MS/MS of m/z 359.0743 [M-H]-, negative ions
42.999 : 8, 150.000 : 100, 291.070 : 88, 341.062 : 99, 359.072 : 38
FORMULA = C14H19BCl2N2O4
GROUPS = amide; benzene ring; aryl chloride
SMILES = CC(C)CC(NC(=O)CNC(=O)c1cc(Cl)ccc1Cl)B(O)O
NAME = Ixazomib
INSTRUMENT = Orbitrap ID-X
COLLISION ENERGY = NCE 15/20/60 merged
